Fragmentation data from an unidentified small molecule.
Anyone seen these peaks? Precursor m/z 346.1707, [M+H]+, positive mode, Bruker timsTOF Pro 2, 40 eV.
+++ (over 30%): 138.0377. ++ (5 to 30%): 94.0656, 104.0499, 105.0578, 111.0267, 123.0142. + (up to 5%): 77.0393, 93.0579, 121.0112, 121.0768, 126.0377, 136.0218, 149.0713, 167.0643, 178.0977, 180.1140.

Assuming [M+H]+, subtracting the adduct gives 346.1707 - 1.0073 = 345.1634 Da for the neutral.
With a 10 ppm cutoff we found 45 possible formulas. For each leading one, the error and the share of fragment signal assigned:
C14H24FN5O2S -0.1 ppm, 99%
C15H28N3O2PS -1.6 ppm, 100%
C17H23N5OS +3.2 ppm, 99%
C14H27N5OS2 -6.6 ppm, 99%
C15H28N3O2PS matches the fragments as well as C17H23N5OS; still, the formula is C17H23N5OS (+3.2 ppm, RDBE 9).
Consistent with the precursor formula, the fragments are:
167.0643 C8H11N2S+, loss of C9H13N3O
138.0377 C7H8NS+, loss of C10H16N4O
123.0142 C6H5NS+, loss of C11H19N4O
105.0578 C7H7N+, loss of C10H17N4OS
104.0499 C7H6N+, loss of C10H18N4OS
94.0656 C6H8N+, loss of C11H16N4OS
The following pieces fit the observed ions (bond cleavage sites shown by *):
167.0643 *CNCc1cnc(C2CC2)s1
138.0377 *Cc1cnc(C2CC2)s1
123.0142 *c1cnc(C2CC2)s1
Final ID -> CN1C(=O)CC(CNCc2cnc(C3CC3)s2)C1c1cnn(C)c1 | C17H23N5OS
